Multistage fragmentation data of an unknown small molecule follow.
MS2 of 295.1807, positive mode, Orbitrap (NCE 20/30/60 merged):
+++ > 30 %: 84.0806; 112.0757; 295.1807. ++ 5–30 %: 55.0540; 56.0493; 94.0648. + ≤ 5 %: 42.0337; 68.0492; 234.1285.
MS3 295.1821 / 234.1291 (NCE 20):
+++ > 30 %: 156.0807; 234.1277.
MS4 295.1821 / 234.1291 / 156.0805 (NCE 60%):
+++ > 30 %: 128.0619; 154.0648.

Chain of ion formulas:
C19H23N2O+, minus C2H7NO gives C17H16N+, minus C6H6 gives C11H10N+
ADDUCT: [M+H]+
FORMULA: C19H22N2O
SMILES: O=C(Nc1ccccc1Cc1ccccc1)C1CCNCC1
